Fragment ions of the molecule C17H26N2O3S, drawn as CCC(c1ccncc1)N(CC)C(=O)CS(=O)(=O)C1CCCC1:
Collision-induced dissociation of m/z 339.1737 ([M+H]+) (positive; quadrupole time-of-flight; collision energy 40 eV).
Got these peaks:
> 70.0655 7% <C4H8N+>
> 80.0497 8% <C5H6N+>
> 86.0968 61% <C5H12N+>
> 88.0759 15% <C4H10NO+>
> 92.0502 12% <C6H6N+>
> 93.0579 100% <C6H7N+>
> 106.0658 60% <C7H8N+>
> 119.0737 8% <C8H9N+>
> 120.0451 29%
> 120.0815 64% <C8H10N+>
> 134.0274 6% <C4H8NO2S+>
> 134.0973 57% <C9H12N+>
> 135.0924 53% <C8H11N2+>
> 137.0839 11%
> 163.1234 29% <C10H15N2+>
> 164.1312 34% <C10H16N2+>
> 177.1025 10% <C10H13N2O+>
> 178.1101 18% <C10H14N2O+>
> 207.1496 38% <C12H19N2O+>
> 339.1739 6% <C17H27N2O3S+>
